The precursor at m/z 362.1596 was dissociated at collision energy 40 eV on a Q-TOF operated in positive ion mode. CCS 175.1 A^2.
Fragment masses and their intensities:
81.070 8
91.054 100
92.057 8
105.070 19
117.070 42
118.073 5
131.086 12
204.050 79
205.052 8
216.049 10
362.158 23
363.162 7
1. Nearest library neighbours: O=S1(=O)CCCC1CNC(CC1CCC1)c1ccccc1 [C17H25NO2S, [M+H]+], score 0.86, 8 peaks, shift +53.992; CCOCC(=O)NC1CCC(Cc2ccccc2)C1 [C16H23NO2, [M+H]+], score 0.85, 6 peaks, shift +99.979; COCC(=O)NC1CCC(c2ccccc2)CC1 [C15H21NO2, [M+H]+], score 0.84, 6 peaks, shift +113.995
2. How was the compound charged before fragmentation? [M+H]+
3. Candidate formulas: C18H18F3N5 (+2.5 ppm), C12H21ClFN9O (-5.1 ppm), C17H22F3NO4 (+6.2 ppm), C15H27N3O3S2 (+8.1 ppm), C9H22ClF2N9O2 (-8.3 ppm); 69 CHNOPSFCl formulas within 10 ppm
4. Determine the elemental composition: C18H18F3N5
5. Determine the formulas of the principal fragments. 216.049 C7H5F3N5+; 204.050 C6H5F3N5+; 131.086 C10H11+; 117.070 C9H9+; 105.070 C8H9+; 91.054 C7H7+; 81.070 C6H9+
6. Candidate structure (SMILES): CC1(Cc2ccccc2)CCCN1c1cc(C(F)(F)F)nc2ncnn12
